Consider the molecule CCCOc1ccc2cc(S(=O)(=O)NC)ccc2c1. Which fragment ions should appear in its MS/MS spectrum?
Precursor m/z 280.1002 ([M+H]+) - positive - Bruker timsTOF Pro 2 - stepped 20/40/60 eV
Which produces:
- major [> 30 %]: 185.097 [C13H13O+]	143.049 [C10H7O+]	115.055 [C9H7+]
- moderate [5–30 %]: 201.092	159.045	131.049	142.042 [C10H6O+]	207.012 [C10H7O3S+]	89.040	249.057 [C13H13O3S+]
- minor [≤ 5 %]: 114.046 [C9H6+]	103.055
Collision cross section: 229.5
